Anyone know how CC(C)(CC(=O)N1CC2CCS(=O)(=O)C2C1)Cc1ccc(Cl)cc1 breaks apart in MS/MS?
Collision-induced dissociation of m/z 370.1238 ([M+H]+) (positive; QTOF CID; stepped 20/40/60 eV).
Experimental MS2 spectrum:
+++ (> 30 %) | 162.0595 [C6H12NO2S+]	125.0165 [C7H6Cl+]	209.0739 [C12H14ClO+]	370.1245 [C18H25ClNO3S+]
++ (5–30 %) | 167.0636 [C10H12Cl+]	156.0947 [C12H12+]	191.0635 [C12H12Cl+]	139.0323
